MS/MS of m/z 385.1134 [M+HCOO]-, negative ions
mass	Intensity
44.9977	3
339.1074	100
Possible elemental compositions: C7H17ClF4N8O (+0.6 ppm), C15H15F3N4O2 (+1.4 ppm), C14H26Cl2N2OS (+2.7 ppm), C18H14F2N4O (+4.8 ppm); 35 CHNOPSFCl formulas within 5 ppm
Formula: C15H15F3N4O2
From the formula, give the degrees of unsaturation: 9
Elucidated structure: O=c1ccc(CCC(=O)N2CCn3nc(C(F)(F)F)cc3C2)c[nH]1
MS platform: Orbitrap ID-X
CE: 15% (normalized)
